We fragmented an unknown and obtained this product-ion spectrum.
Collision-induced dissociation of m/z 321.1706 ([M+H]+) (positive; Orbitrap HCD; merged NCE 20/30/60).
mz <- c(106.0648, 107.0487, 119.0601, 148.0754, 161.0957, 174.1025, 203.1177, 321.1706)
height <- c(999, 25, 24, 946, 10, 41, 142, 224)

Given [M+H]+, one obtains M = 321.1706 - 1.0073 = 320.1633 Da.
5 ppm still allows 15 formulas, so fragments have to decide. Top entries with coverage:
C9H18F2N10O 0.0 ppm, 100%
C19H20N4O -1.2 ppm, 100%
C16H21FN4O2 -4.8 ppm, 100%
Fragment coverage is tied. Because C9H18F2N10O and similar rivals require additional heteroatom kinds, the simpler C19H20N4O is chosen (-1.2 ppm; RDBE 12).
Fragment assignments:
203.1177 C12H15N2O+, loss of C7H6N2
174.1025 C10H12N3+, loss of C9H9NO
148.0754 C9H10NO+, loss of C10H11N3
106.0648 C7H8N+, loss of C12H13N3O
Parts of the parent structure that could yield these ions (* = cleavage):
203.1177 *C1CN(Cc2ccc(NC(C)=O)cc2)C1
174.1025 *N1CC(n2cnc3ccccc32)C1
148.0754 *Cc1ccc(NC(C)=O)cc1
106.0648 *Cc1ccc(N*)cc1
Hence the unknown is CC(=O)Nc1ccc(CN2CC(n3cnc4ccccc43)C2)cc1, corresponding to C19H20N4O.
